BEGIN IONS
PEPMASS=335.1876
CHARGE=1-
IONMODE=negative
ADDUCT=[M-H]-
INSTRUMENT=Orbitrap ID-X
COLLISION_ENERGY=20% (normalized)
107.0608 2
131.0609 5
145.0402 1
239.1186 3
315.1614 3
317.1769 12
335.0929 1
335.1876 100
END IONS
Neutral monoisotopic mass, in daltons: 336.1950. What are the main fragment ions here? 317.1769 C20H21N4-; 131.0609 C8H7N2-. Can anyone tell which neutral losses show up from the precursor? H2O (water) to 317.1769. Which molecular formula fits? C20H24N4O. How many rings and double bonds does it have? 11. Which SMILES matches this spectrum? c12ccccc1NC(c1cnn(C)c1C)C1=C(CC(C)(C)CC1=O)N2.
